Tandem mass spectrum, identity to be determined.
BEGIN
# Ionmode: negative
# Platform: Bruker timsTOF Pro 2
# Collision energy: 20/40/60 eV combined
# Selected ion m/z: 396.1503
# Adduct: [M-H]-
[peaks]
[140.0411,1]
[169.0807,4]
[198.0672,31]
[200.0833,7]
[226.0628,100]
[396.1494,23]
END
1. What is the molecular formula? C20H23N5O2S
2. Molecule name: N-(5-ethyl-4-propyl-1,3-thiazol-2-yl)-2-[4-methyl-6-oxo-2-(pyridin-3-yl)-1,6-dihydropyrimidin-5-yl]acetamide
3. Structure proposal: CCCc1nc(NC(=O)Cc2c(C)nc(-c3cccnc3)[nH]c2=O)sc1CC
